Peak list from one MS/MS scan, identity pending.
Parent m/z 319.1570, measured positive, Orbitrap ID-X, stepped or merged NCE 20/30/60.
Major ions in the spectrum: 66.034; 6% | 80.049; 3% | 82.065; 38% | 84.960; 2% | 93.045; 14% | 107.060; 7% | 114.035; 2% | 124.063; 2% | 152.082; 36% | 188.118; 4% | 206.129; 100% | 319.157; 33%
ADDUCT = [M+H]+
FORMULA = C16H19FN4O2
SMILES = Cc1cc(N2CCC(Oc3ncccc3F)CC2)nc(CO)n1
